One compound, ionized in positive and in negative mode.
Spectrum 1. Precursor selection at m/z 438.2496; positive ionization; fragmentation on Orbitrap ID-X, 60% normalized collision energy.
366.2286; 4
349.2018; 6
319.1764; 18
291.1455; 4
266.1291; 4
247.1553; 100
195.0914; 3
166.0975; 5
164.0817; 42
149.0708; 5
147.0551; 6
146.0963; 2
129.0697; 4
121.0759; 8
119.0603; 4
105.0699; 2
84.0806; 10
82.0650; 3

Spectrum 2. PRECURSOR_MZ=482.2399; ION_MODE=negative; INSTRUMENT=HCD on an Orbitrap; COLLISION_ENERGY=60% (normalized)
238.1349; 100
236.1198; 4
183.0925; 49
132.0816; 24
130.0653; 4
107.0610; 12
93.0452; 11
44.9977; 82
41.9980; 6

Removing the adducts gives 437.2423 from 438.2496 as [M+H]+, 437.2417 from 482.2399 as [M+HCOO]-.
What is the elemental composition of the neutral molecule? C24H31N5O3
Can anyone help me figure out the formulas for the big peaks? from the [M+HCOO]- precursor, 238.1349 C15H16N3-, 132.0816 C9H10N-, 107.0610 C6H7N2-, 93.0452 C5H5N2-, 44.9977 CHO2-
Name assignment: ETHYL 4-[2-(3-PHENYLPIPERAZIN-1-YL)PYRIDINE-4-AMIDO]PIPERIDINE-1-CARBOXYLATE
2D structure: CCOC(=O)N1CCC(NC(=O)c2ccnc(N3CCNC(c4ccccc4)C3)c2)CC1
